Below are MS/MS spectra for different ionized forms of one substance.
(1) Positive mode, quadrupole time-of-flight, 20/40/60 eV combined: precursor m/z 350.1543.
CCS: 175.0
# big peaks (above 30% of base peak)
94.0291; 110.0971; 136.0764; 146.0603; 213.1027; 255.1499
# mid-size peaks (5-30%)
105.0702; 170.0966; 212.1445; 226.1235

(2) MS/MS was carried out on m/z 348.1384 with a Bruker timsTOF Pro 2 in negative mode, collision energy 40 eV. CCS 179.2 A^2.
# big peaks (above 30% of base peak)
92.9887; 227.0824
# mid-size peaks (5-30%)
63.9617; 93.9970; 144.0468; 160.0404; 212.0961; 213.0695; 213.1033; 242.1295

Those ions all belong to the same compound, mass 349.1470 from 350.1543 as [M+H]+, 349.1457 from 348.1384 as [M-H]-.
formula: C17H23N3O3S
fragments: from the [M-H]- precursor, 213.1033 C13H13N2O-, 212.0961 C13H12N2O-, 93.9970 CH4NO2S-, 92.9887 CH3NO2S-, 63.9617 O2S-
smiles: CNS(=O)(=O)Cc1cccc(CNC(=O)c2cccn2C(C)C)c1
